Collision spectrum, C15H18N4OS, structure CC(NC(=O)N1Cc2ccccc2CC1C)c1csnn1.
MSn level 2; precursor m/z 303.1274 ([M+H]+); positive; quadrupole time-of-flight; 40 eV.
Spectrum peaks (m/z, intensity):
m/z: 91.055; 116.063; 129.071; 131.086; 148.113; 156.081; 174.093
Relative intensity: 22.6; 5.6; 8.4; 100.0; 6.1; 3.8; 4.2
CCS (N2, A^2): 170.8
